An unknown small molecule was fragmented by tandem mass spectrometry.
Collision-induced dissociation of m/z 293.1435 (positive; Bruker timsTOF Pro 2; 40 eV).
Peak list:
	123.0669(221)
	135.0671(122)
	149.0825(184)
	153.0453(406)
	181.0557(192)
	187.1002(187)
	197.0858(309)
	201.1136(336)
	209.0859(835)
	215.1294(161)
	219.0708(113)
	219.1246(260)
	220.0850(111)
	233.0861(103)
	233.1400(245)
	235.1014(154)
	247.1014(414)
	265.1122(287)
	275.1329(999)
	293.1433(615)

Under [M+H]+, neutral M equals 293.1435 - 1.0073 = 292.1362 Da.
The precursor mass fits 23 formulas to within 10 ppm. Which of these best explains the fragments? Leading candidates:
C14H20N4OS +1.5 ppm, 91%
C12H22FN2O3P +3.5 ppm, 91%
C14H17FN4O2 +9.1 ppm, 91%
Although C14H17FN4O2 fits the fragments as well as C14H20N4OS does, the formula is C14H20N4OS (+1.5 ppm, RDBE 7).
Working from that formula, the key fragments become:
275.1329 C14H19N4S+, loss of water (H2O)
265.1122 C12H17N4OS+, loss of ethylene (C2H4)
247.1014 C12H15N4S+, loss of C2H6O
209.0859 C9H13N4S+, loss of C5H8O
201.1136 C11H13N4+, loss of C3H8OS
197.0858 C8H13N4S+, loss of C6H8O
153.0453 C10H5N2+, loss of C4H16N2OS
Fragment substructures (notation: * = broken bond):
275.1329 *C1CN(c2cc(N3CCSCC3)ncn2)CC12CC2
247.1014 *N(CC1(*)CC1)c1cc(N2CCSCC2)ncn1
197.0858 *N(*)c1cc(N2CCSCC2)ncn1
The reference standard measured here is 5-[6-(thiomorpholin-4-yl)pyrimidin-4-yl]-5-azaspiro[2.4]heptan-7-ol, C14H20N4OS, C1CC12CN(c1cc(N3CCSCC3)ncn1)CC2O.
